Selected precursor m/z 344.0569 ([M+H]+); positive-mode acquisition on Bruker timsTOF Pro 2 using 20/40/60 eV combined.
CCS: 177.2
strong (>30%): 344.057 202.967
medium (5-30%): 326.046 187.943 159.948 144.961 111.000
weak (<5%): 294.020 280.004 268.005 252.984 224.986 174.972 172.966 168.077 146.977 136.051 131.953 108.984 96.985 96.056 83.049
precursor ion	C14H16Cl2N3O3+
formula	C14H15Cl2N3O3
rdbe	8
name	4,5-dichloro-2-methoxy-N-[1-(2-methoxyethyl)-1H-pyrazol-3-yl]benzamide
smiles	COCCn1ccc(NC(=O)c2cc(Cl)c(Cl)cc2OC)n1
